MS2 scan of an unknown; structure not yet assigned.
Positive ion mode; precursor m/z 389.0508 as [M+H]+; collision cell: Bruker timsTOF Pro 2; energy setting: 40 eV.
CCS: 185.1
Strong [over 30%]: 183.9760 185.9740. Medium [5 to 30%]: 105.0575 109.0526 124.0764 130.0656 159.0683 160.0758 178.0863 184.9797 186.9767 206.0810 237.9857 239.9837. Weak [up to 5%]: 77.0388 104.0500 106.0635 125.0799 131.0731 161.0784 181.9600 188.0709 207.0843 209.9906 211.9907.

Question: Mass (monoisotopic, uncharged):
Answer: 388.0423
Question: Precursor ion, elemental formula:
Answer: C18H18BrN2O3+
Question: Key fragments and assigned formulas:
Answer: 237.9857 C10H9BrNO+, 206.0810 C11H12NO3+, 183.9760 C7H7BrN+, 160.0758 C10H10NO+, 159.0683 C10H9NO+, 130.0656 C9H8N+, 124.0764 C7H10NO+, 105.0575 C7H7N+
Question: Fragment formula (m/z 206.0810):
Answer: C11H12NO3+
Question: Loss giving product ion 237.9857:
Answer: C8H9NO2
Question: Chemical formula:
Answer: C18H17BrN2O3
Question: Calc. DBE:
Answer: 11
Question: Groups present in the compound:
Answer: amide, lactam, methoxy, benzene ring, aryl bromide
Question: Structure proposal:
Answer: COc1ccccc1NC(=O)C1CC(=O)N(c2ccccc2Br)C1
